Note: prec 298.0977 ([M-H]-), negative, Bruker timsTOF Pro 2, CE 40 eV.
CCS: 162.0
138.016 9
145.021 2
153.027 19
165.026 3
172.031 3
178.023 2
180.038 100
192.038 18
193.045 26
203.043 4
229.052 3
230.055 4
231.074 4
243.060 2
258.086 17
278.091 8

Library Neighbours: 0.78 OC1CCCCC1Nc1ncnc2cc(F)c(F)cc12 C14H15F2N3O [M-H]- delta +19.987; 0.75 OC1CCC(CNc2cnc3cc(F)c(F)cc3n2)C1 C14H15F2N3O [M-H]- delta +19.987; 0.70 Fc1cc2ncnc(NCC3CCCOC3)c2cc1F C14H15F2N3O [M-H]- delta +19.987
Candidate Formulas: C14H13F4N3 (+1.4 ppm), C12H10FN9 (+2.2 ppm), C11H20ClF2N3S (+5.1 ppm), C8H19Cl2N7O (+7.2 ppm); 33 CHNOPSFCl formulas within 10 ppm
Formula: C14H13F4N3
Name: N-[(2,2-difluorocyclopentyl)methyl]-6,7-difluoroquinoxalin-2-amine
Smiles: c1c(F)c(F)cc2nc(NCC3CCCC3(F)F)cnc12
